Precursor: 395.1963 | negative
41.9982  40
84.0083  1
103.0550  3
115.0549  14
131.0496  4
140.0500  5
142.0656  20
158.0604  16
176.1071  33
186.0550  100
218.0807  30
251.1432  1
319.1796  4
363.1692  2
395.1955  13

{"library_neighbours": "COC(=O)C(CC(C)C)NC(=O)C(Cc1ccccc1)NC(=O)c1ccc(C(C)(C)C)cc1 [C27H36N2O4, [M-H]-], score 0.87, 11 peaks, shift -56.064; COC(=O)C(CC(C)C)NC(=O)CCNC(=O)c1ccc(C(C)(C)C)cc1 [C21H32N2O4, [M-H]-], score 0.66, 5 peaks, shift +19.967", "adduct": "[M-H]-", "candidate_formulas": "C23H28N2O4 (-3.4 ppm), C20H38Cl2OS (+3.9 ppm), C15H30ClFN6O3 (-4.1 ppm); 38 CHNOPSFCl formulas within 5 ppm", "formula": "C23H28N2O4", "fragments": "218.0807 C12H12NO3-; 186.0550 C11H8NO2-; 176.1071 C11H14NO-; 158.0604 C10H8NO-; 142.0656 C10H8N-; 140.0500 C10H6N-; 115.0549 C9H7-; 41.9982 CNO-", "smiles": "C(NC(=O)C(Cc1ccccc1)NC(=O)c1ccc(C(C)(C)C)cc1)C(=O)OC", "instrument": "Orbitrap ID-X, MSn scans merged into one pseudo-MS2", "collision_energy": "NCE 20/30/40/60 merged"}
